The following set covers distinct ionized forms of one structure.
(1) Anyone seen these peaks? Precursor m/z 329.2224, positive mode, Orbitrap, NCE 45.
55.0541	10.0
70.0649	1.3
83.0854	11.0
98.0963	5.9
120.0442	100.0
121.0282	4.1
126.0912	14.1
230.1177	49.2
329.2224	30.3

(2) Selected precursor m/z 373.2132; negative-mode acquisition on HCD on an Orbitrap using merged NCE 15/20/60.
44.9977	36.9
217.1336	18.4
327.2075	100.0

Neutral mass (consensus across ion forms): 328.2151 from 329.2224 as [M+H]+, 328.2150 from 373.2132 as [M+HCOO]-
Question: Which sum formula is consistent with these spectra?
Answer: C20H28N2O2
Question: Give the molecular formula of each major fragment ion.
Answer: from the [M+HCOO]- precursor, 327.2075 C20H27N2O2-; 217.1336 C13H17N2O-
Question: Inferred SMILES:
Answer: O=C(Nc1ccc(C(=O)N2CCCCCC2)cc1)C1CCCCC1
